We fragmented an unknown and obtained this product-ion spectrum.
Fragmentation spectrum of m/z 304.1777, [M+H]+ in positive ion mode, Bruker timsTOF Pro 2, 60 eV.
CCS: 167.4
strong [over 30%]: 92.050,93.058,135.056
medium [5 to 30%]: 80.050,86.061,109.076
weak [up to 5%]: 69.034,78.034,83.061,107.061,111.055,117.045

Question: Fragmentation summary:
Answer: 135.056 C7H7N2O+, 93.058 C6H7N+, 92.050 C6H6N+, 86.061 C4H8NO+, 80.050 C5H6N+
Question: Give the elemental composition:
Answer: C15H21N5O2
Question: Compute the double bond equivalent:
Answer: 8
Question: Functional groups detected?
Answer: urea; pyridine
Question: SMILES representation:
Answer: CC(C)c1noc(CCCNC(=O)NCc2cccnc2)n1
